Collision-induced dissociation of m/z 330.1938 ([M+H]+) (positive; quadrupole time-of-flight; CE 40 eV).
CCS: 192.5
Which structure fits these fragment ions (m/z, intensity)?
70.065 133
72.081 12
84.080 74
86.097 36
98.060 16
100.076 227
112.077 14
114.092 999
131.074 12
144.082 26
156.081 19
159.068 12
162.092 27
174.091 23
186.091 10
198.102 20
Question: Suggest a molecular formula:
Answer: C17H23N5O2
Question: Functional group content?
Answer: amide, tertiary amine, benzene ring, morpholine
Question: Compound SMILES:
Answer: Cc1cccc(C)c1NC(=O)c1cn(CCN2CCOCC2)nn1
Question: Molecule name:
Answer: N-(2,6-dimethylphenyl)-1-[2-(morpholin-4-yl)ethyl]-1H-1,2,3-triazole-4-carboxamide
